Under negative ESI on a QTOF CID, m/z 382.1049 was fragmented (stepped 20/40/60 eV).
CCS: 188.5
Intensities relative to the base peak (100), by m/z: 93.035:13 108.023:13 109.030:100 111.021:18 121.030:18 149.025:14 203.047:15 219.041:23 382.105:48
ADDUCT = [M-H]-
FRAGMENTS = 219.041 C10H7N2O4-, 121.030 C7H5O2-, 109.030 C6H5O2-
FORMULA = C19H17N3O6
RDBE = 13
SMILES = COc1ccc(-c2nonc2NC(=O)C2COc3ccccc3O2)cc1OC
